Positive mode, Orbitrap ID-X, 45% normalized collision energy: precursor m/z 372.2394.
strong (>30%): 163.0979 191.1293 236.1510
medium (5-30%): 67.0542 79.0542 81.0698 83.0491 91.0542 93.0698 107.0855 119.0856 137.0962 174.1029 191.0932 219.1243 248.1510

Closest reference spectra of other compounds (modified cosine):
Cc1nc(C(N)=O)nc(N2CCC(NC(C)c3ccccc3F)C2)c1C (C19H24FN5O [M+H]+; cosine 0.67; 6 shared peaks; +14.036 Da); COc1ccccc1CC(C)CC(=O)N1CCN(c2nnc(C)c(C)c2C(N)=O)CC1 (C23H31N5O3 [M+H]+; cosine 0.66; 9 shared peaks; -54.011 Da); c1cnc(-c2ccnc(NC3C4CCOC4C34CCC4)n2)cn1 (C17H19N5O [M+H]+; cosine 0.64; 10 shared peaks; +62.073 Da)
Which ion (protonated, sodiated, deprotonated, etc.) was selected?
[M+H]+
Monoisotopic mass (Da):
371.2321
Which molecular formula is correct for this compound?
C20H29N5O2
Major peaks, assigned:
236.1510 C11H18N5O+, 191.1293 C10H15N4+, 163.0979 C8H11N4+, 91.0542 C7H7+, 79.0542 C6H7+
Report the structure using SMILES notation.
Cc1nc(C(=O)N2CC=CCC23CCOCC3)nc(N2CCC(N)C2)c1C
